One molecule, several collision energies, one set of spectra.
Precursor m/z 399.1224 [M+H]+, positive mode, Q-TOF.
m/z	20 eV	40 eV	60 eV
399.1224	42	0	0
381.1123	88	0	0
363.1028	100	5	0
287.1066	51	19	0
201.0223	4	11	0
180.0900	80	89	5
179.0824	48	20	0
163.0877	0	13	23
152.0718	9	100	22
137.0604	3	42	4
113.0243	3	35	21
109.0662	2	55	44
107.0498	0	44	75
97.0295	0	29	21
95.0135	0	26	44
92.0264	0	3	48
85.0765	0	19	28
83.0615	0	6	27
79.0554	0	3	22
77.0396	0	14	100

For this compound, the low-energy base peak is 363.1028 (C17H19N2O5S+) and the high-energy base peak is 77.0396 (C6H5+).
1. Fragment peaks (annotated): 381.1123 C17H21N2O6S+, 363.1028 C17H19N2O5S+, 287.1066 C12H19N2O4S+, 201.0223 C8H9O4S+, 180.0900 C9H12N2O2+, 179.0824 C9H11N2O2+, 163.0877 C9H11N2O+, 152.0718 C8H10NO2+
2. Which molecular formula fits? C17H22N2O7S
3. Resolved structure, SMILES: COc1ccc(OC)c(S(=O)(=O)N2CCN(C(=O)C3(C(=O)O)CC3)CC2)c1
